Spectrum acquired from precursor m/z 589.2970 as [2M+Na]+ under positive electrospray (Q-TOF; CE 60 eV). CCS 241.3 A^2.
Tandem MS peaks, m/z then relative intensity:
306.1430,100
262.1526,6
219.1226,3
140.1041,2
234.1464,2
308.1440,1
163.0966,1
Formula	C13H21N3O4
Fragments	306.1430 C13H21N3NaO4+, 262.1526 C12H21N3NaO2+
Smiles	COCc1nn(CC(=O)N2CC(C)CC(C)C2)c(=O)o1
